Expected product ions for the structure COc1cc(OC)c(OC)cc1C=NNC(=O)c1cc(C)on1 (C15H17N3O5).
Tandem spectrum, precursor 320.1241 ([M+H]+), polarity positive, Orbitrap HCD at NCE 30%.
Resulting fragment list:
mz,intensity,formula
84.0442,131,C4H6NO+
97.0283,94,
124.0513,85,C5H6N3O+
127.0502,149,C5H7N2O2+
128.0341,150,
139.0753,313,C8H11O2+
152.0463,546,C6H6N3O2+
163.0630,107,C9H9NO2+
167.0704,778,C9H11O3+
179.0579,939,C9H9NO3+
194.0814,650,C10H12NO3+
195.0892,184,C10H13NO3+
196.0970,214,C10H14NO3+
237.0875,443,C11H13N2O4+
320.1234,999,C15H18N3O5+
